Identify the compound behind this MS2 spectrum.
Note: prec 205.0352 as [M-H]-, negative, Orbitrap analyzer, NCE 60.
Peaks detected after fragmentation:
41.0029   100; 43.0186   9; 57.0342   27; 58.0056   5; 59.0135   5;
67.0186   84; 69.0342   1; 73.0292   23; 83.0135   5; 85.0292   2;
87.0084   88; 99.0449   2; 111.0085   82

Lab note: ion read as [M-H]-, so M = 205.0352 + 1.0073 = 206.0425 Da.
Considering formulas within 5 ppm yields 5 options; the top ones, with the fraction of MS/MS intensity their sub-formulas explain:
C7H10O7 -0.9 ppm, 100%
C4H10F3N2O2P -3.5 ppm, 40%
C5H10ClF3N2O -4.4 ppm, 8%
C6H5F3N4O +4.5 ppm, 45%
Checked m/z 87.0084 again - fits C3H3O3- under C7H10O7, nothing fits under C6H5F3N4O.
Consensus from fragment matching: C7H10O7 (-0.9 ppm error, RDBE 3).
Fragments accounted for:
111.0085 C5H3O3-, loss of C2H6O4
87.0084 C3H3O3-, loss of C4H6O4
67.0186 C4H3O-, loss of C3H6O6
57.0342 C3H5O-, loss of C4H4O6
41.0029 C2HO-, loss of C5H8O6
Solution: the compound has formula C7H10O7 and SMILES COC(=O)CC(O)(CC(=O)O)C(=O)O.
